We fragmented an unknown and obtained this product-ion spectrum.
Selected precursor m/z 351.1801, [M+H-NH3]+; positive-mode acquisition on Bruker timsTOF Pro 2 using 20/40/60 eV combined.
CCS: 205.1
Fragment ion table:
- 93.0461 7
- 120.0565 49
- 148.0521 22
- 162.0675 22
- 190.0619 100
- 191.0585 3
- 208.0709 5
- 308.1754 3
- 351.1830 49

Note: [M+H-NH3]+ assumed; M = 351.1801 + 16.0193 = 367.1994 Da.
Within 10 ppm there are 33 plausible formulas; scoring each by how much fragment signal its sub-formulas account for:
C14H30ClN5O4 +2.0 ppm, 98%
C20H25N5O2 -4.0 ppm, 98%
C11H27FN9O2P -4.3 ppm, 100%
C12H27ClFN9O -4.7 ppm, 100%
C17H26FN5O3 -7.1 ppm, 100%
Fragment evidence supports C20H25N5O2 and C17H26FN5O3 equally; accepted formula C20H25N5O2 at -4.0 ppm with RDBE 11.
Key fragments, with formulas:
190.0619 C9H8N3O2+, loss of C11H15N
162.0675 C8H8N3O+, loss of C12H15NO
148.0521 C7H6N3O+, loss of C13H17NO
120.0565 C6H6N3+, loss of C14H17NO2
93.0461 C5H5N2+, loss of C15H18N2O2
Likely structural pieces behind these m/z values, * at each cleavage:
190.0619 *C(=O)c1nc(-c2cnn(C)c2)oc1C
162.0675 *c1nc(-c2cnn(C)c2)oc1C
Identified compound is N-{2-amino-2-[4-(propan-2-yl)phenyl]ethyl}-5-methyl-2-(1-methyl-1H-pyrazol-4-yl)-1,3-oxazole-4-carboxamide; C20H25N5O2; Cc1oc(-c2cnn(C)c2)nc1C(=O)NCC(N)c1ccc(C(C)C)cc1
Configuration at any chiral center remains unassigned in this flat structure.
